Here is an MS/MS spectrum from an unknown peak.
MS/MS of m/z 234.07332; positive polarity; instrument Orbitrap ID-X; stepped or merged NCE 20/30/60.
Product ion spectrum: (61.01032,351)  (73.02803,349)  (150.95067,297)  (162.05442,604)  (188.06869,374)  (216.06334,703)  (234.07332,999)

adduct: [M+Na]+
neutral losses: H2O (water) to 216.06334, CH2O2 (formic acid (or H2O + CO)) to 188.06869
formula: C10H13NO4
smiles: Cc1ccn(CC(C)(O)C(=O)O)c(=O)c1
